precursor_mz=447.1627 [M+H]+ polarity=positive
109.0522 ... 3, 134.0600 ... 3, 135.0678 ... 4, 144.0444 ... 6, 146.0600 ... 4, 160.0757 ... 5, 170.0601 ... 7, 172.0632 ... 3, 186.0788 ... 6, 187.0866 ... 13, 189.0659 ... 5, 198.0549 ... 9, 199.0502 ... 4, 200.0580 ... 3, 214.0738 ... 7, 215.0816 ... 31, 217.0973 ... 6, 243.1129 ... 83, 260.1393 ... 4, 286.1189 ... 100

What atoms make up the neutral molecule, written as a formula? C22H21F3N4O3
Parent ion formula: C22H22F3N4O3+
Determine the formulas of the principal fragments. 286.1189 C15H16N3O3+; 243.1129 C14H15N2O2+; 215.0816 C12H11N2O2+
Output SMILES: CCOc1ccc(-c2ccc(=O)n(CCNC(=O)Nc3ccc(C(F)(F)F)cc3)n2)cc1
Instrument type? Orbitrap ID-X, MSn scans merged into one pseudo-MS2
Energy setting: stepped or merged NCE 15/20/40/60
